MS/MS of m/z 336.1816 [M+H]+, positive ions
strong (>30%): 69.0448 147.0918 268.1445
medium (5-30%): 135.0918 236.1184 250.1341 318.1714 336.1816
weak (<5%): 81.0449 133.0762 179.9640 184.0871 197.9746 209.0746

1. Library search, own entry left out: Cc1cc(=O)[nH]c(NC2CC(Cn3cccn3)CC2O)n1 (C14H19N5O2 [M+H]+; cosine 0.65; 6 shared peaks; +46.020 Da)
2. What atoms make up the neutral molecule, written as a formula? C19H21N5O
3. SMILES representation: c1(-c2ccccc2)cnc(N2CCC(C(O)c3ncc[nH]3)CC2)cn1
4. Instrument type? Orbitrap ID-X
5. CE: 30% (normalized)
